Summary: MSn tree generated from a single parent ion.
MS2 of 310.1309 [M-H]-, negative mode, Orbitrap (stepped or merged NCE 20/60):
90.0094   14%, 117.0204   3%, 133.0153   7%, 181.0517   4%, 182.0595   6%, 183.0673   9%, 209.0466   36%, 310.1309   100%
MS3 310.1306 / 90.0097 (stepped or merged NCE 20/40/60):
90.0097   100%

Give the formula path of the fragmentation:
C16H16N5O2-, minus C12H16N2O2 gives C4N3-
{"formula": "C16H17N5O2", "smiles": "N#Cc1cnn(-c2ccccc2)c1NC(=O)CN1CCOCC1", "name": "N-(4-cyano-2-phenylpyrazol-3-yl)-2-morpholin-4-ylacetamide"}
